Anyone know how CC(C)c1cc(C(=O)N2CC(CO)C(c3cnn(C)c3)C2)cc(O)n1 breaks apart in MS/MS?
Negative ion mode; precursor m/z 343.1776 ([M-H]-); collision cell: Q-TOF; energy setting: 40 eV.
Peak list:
179.0832 ... 100,
136.0766 ... 86,
343.1780 ... 18,
108.0826 ... 14,
217.0960 ... 5,
121.0778 ... 4,
135.0561 ... 3,
176.0822 ... 3,
177.1017 ... 3,
108.0478 ... 3,
313.1698 ... 2,
191.0857 ... 2,
117.0459 ... 2
CCS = 188.5
